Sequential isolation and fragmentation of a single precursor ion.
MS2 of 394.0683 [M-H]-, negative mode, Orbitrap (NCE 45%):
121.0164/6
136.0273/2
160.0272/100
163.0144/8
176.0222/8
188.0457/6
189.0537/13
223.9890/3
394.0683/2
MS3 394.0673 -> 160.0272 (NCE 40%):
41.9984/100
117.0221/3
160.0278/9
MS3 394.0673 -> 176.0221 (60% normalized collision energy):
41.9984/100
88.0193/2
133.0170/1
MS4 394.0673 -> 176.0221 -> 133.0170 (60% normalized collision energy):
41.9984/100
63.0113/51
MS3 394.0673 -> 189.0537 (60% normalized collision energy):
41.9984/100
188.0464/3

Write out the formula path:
C17H14F2N3O4S- -(C9H10F2NO2S)-> C8H4N2O2-
Which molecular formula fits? C17H15F2N3O4S. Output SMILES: CC(c1cc(F)ccc1F)N(C)S(=O)(=O)c1ccc2[nH]c(=O)[nH]c(=O)c2c1.
